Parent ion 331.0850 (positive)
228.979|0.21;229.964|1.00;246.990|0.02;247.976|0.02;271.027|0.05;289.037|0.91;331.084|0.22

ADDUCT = [M+H]+
FORMULA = C15H14N4O3S
SMILES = COCC(=O)Nc1ccc(-c2noc(-c3scnc3C)n2)cc1
NAME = 2-methoxy-N-{4-[5-(4-methyl-1,3-thiazol-5-yl)-1,2,4-oxadiazol-3-yl]phenyl}acetamide
INSTRUMENT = Bruker timsTOF Pro 2
COLLISION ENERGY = 20 eV
CCS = 166.5
